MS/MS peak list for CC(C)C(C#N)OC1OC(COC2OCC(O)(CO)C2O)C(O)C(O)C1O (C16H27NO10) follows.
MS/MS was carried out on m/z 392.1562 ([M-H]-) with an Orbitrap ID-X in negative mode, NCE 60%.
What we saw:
 Product m/z  abundance %          ion
--------------------------------------
     43.0187            9       C2H3O-
     44.9979           12        CHO2-
     59.0135          100      C2H3O2-
     69.0343           11       C4H5O-
     71.0135           91      C3H3O2-
     73.0292           32      C3H5O2-
     85.0293           31      C4H5O2-
     89.0242           11      C3H5O3-
     97.0293           17      C5H5O2-
     99.0083           15      C4H3O3-
    101.0243           23      C4H5O3-
    113.0242           16      C5H5O3-
